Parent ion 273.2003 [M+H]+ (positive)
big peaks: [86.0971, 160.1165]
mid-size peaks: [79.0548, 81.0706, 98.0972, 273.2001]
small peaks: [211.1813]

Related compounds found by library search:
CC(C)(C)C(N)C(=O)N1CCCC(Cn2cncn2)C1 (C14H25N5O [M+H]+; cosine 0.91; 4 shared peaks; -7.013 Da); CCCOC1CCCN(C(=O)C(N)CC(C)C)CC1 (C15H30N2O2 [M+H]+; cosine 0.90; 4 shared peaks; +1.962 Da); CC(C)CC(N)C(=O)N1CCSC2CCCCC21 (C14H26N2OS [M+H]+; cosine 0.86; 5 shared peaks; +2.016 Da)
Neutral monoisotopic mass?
272.1922
Formula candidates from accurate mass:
C14H28N2OS (+2.9 ppm), C19H25F (-3.7 ppm), C16H29ClO (+8.6 ppm), C15H29O2P (+9.2 ppm); 6 CHNOPSFCl formulas within 10 ppm
Which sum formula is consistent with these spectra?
C14H28N2OS
Structure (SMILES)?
CCSC1CCCCN(C(=O)C(N)C(C)(C)C)C1
Instrument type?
Bruker timsTOF Pro 2
Collision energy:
20/40/60 eV combined
CCS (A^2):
164.9
